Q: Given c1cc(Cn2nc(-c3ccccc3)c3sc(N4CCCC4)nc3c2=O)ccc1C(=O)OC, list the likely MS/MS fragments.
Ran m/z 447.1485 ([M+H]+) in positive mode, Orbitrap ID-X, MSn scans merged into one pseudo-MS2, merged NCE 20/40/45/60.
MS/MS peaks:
[77.0385,12%] [78.0463,31%] [89.0385,15%] [90.0463,30%] [91.0541,19%] [121.0647,100%] [149.0596,100%] [447.1480,97%].
